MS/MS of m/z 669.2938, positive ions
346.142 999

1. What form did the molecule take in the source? [2M+Na]+
2. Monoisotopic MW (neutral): 323.1521
3. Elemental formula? C20H21NO3
4. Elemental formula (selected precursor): C40H42N2NaO6+
5. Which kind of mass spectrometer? Bruker timsTOF Pro 2
6. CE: 20 eV
7. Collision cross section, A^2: 257.9
